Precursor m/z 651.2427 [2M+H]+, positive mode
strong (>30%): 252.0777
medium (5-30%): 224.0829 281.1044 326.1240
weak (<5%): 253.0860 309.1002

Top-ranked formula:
C16H15N5O3
Annotation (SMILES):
Cn1c(=O)[nH]c2ncc(-c3cccc(C(=O)NCC(N)=O)c3)cc21
Which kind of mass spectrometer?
Bruker timsTOF Pro 2
Energy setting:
60 eV
Collision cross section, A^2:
245.1
